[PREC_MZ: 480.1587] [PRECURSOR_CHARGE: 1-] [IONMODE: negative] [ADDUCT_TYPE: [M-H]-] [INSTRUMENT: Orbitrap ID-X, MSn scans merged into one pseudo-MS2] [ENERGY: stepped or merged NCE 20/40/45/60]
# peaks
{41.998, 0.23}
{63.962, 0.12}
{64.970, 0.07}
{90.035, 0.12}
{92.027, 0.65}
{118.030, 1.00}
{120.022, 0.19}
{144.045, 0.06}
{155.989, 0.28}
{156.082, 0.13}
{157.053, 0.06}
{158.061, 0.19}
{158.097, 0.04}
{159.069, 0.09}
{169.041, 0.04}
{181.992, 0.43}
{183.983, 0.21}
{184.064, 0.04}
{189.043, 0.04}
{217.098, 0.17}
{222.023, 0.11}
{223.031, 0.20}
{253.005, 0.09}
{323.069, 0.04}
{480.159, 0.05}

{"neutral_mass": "481.1671", "formula": "C25H27N3O5S", "precursor_ion": "C25H26N3O5S-", "fragments": "217.098 C12H13N2O2-, 181.992 C7H4NO3S-, 41.998 CNO-", "diagnostic_ions": "41.998 = cyanate", "smiles": "CCc1noc(NC(C)=O)c1-c1ccc(OC)c(S(=O)(=O)N2CC=C(c3ccccc3)CC2)c1", "name": "N-(3-ETHYL-4-{4-METHOXY-3-[(4-PHENYL-1,2,3,6-TETRAHYDROPYRIDIN-1-YL)SULFONYL]PHENYL}-1,2-OXAZOL-5-YL)ACETAMIDE"}
